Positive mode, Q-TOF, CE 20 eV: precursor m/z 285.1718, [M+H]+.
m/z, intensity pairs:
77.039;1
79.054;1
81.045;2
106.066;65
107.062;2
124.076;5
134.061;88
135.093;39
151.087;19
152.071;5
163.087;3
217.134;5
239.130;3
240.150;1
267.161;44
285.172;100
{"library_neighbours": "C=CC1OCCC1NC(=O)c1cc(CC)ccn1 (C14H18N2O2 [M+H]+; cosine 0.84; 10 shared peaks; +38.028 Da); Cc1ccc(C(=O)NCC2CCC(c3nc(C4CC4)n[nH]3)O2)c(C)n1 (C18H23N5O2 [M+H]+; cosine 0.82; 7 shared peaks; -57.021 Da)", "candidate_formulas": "C16H20N4O (+2.9 ppm), C14H25N2O2P (-3.0 ppm), C15H25ClN2O (-3.6 ppm), C11H26FN2O3P (-7.0 ppm); 16 CHNOPSFCl formulas within 10 ppm", "formula": "C16H20N4O", "groups": "amide; pyridine; piperidine; pyrazole", "smiles": "Cc1cnc(C(=O)N2CCCCC2c2cn[nH]c2)c(C)c1"}
